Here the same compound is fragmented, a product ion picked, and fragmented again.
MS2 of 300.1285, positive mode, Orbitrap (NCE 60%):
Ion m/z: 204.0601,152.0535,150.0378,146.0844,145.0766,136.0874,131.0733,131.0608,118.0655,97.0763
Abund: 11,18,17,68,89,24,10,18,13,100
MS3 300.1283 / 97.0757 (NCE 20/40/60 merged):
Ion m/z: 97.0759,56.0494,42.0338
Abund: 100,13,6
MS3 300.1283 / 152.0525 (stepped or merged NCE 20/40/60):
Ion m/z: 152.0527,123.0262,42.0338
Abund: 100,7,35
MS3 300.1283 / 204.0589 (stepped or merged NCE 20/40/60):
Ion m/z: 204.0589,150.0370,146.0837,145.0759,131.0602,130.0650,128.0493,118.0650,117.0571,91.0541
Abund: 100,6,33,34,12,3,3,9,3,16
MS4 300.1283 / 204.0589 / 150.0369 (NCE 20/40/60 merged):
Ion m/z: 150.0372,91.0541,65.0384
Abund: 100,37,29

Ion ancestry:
C15H18N5S+, minus C10H9N3S gives C5H9N2+
C15H18N5S+, minus C7H8N4 gives C8H10NS+
C15H18N5S+, minus C5H8N2 gives C10H10N3S+, minus C2H2N2 gives C8H8NS+
adduct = [M+H-H2O]+
formula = C15H19N5OS
smiles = Cc1cccc(NC(=S)NNC(=O)Cn2nc(C)cc2C)c1
